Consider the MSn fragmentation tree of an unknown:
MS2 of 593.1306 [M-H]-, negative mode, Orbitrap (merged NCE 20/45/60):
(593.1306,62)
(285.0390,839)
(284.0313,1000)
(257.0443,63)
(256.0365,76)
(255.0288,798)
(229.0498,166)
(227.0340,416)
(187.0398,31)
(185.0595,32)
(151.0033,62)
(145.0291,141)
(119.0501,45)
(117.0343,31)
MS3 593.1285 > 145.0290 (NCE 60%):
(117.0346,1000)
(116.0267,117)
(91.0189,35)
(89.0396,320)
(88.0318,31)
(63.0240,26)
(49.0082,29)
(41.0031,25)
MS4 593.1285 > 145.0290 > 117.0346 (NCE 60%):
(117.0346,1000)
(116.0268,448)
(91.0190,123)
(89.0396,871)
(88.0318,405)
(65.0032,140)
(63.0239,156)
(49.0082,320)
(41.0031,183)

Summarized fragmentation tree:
C30H25O13- -(C21H20O11)-> C9H5O2- -(CO)-> C8H5O-
FORMULA	C30H26O13
NP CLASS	Shikimates and Phenylpropanoids > Flavonoids
NAME	Tiliroside
SMILES	O=C(C=Cc1ccc(O)cc1)OCC1OC(Oc2c(-c3ccc(O)cc3)oc3cc(O)cc(O)c3c2=O)C(O)C(O)C1O
REPORTED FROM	Quercus ilex, Phlomoides spectabilis, Pteridium aquilinum, Platanus orientalis and others
